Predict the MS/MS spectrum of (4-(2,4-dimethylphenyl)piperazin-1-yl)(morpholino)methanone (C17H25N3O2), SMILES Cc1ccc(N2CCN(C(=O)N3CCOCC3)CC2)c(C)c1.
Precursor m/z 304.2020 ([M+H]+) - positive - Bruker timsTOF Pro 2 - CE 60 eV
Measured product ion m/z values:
70.0289 100
105.0704 10
114.0555 19
117.0575 10
130.0660 12
131.0735 23
132.0812 37
146.0975 17
CCS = 172.0
